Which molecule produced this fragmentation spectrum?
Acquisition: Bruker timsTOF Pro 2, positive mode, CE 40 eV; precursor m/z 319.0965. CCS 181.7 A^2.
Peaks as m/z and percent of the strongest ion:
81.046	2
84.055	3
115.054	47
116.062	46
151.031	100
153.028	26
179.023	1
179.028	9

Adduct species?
[M+H]+
Which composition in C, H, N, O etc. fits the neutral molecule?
C15H15ClN4O2
Output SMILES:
O=C(CNC(=O)C1(c2cccc(Cl)c2)CC1)Nc1cn[nH]c1
